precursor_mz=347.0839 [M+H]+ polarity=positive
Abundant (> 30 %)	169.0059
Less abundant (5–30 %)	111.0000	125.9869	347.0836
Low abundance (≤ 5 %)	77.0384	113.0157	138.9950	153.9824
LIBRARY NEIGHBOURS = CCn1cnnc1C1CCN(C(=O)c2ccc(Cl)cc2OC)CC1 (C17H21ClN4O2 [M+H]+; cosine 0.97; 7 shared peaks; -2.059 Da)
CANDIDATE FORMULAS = C11H13F2N6O3P (+3.3 ppm), C14H19ClN2O4S (+3.5 ppm), C11H19FO9S (+9.4 ppm); 116 CHNOPSFCl formulas within 10 ppm
FORMULA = C14H19ClN2O4S
PRECURSOR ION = C14H20ClN2O4S+
GROUPS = amide, methoxy, sulfonamide, benzene ring, piperidine, aryl chloride
SMILES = COc1cc(Cl)ccc1C(=O)N1CCC(CS(N)(=O)=O)CC1
NAME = [1-(4-chloro-2-methoxybenzoyl)piperidin-4-yl]methanesulfonamide
INSTRUMENT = Bruker timsTOF Pro 2
COLLISION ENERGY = 20/40/60 eV combined
CCS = 178.9
